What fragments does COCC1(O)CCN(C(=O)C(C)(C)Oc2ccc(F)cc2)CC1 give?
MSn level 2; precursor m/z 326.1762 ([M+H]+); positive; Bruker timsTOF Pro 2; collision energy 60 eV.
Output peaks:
m/z 77.040 I 15 / m/z 79.055 I 17 <C6H7+> / m/z 94.066 I 100 / m/z 96.082 I 46 <C6H10N+> / m/z 126.092 I 30 <C7H12NO+> / m/z 136.113 I 30 / m/z 168.139 I 16 <C10H18NO+> / m/z 186.150 I 77 <C10H20NO2+>
Collision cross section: 175.2
